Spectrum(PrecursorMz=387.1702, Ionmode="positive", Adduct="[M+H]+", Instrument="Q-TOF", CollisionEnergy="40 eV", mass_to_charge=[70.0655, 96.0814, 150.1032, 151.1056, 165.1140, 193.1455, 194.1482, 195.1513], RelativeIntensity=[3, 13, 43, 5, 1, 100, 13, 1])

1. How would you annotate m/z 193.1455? C10H17N4+
2. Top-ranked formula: C19H23ClN6O
3. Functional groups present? tertiary amine, benzene ring, piperidine, aryl chloride
4. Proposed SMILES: c1(-c2noc(CCN3CCC(c4n[nH]c(CC)n4)CC3)n2)ccc(Cl)cc1
